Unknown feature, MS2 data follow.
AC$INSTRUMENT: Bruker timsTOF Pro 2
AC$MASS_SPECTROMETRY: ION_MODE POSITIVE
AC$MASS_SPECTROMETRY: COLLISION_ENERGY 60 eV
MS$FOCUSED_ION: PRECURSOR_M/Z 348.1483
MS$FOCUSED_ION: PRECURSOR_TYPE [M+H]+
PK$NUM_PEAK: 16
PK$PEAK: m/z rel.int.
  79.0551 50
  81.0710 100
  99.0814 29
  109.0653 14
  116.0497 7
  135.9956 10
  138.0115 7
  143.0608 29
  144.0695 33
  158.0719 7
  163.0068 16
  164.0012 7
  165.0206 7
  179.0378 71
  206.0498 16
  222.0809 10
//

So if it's [M+H]+, the molecule itself is 348.1483 - 1.0073 = 347.1410 Da.
Taking C18H22ClN3O2 from the 65 candidates at 10 ppm (+2.8 ppm error, RDBE 9).
MS2 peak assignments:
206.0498 C10H9ClN3+, loss of C8H14O2
179.0378 C9H8ClN2+, loss of C9H15NO2
163.0068 C8H4ClN2+, loss of C10H19NO2
143.0608 C9H7N2+, loss of C9H16ClNO2
135.9956 C7H3ClN+, loss of C11H20N2O2
109.0653 C7H9O+, loss of C11H14ClN3O
99.0814 C6H11O+, loss of C12H12ClN3O
81.0710 C6H9+, loss of C12H14ClN3O2
79.0551 C6H7+, loss of C12H16ClN3O2
Candidate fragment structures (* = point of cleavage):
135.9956 *c1ccc(C#N)cc1Cl
109.0653 *C(=O)C1(*)CCCCC1
99.0814 *C1(O)CCCCC1
81.0710 *C1(*)CCCCC1
The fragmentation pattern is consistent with N#Cc1ccc(N2CCN(C(=O)C3(O)CCCCC3)CC2)c(Cl)c1, formula C18H22ClN3O2.
